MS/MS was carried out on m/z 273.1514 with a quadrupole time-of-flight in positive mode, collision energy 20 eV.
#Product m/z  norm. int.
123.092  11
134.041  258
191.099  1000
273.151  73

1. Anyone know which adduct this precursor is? [M+H]+
2. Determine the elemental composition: C15H17FN4
3. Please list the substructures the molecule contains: secondary amine, nitrile, benzene ring, pyrazole, aryl fluoride
4. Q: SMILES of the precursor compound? Cc1cnn(CC(C)NCc2cc(C#N)ccc2F)c1
